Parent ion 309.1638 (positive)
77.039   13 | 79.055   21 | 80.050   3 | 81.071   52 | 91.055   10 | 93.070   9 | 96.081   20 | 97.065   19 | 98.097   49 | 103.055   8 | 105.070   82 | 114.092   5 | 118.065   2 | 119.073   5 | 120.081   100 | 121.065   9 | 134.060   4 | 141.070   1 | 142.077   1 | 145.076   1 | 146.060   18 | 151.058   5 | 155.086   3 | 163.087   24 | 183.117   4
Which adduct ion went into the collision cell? [M+H]+
Which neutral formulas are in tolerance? C16H24N2O2S (+2.2 ppm), C13H22F2N2O4 (+5.7 ppm), C12H24N2O7 (-5.9 ppm); 27 CHNOPSFCl formulas within 10 ppm
Assigned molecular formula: C16H24N2O2S
Output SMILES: C(NC(=O)NC1CCC(O)CC1)c1cccc(CSC)c1
MS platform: Bruker timsTOF Pro 2
Which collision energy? 40 eV
CCS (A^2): 176.2
